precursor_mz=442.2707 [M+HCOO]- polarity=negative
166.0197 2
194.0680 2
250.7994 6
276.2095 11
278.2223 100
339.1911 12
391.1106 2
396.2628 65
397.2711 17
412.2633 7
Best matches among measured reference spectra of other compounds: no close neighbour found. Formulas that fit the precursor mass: C24H35N3O2 (-1.1 ppm), C19H38F3N3S (-3.4 ppm), C18H40ClN3O4 (+4.4 ppm), C22H34F3N3 (+5.1 ppm), C16H40ClN7S (-7.4 ppm); 31 CHNOPSFCl formulas within 10 ppm. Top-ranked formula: C24H35N3O2. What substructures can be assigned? amide; tertiary amine; benzene ring; piperidine; pyrrolidine. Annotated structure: CC(NC(=O)C1CCCN1C(=O)Cc1ccccc1)C1CCCN(C2CCC2)C1. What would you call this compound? N-[1-(1-cyclobutylpiperidin-3-yl)ethyl]-1-(2-phenylacetyl)pyrrolidine-2-carboxamide. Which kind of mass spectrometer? Bruker timsTOF Pro 2. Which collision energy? 20/40/60 eV combined. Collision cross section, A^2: 212.2.
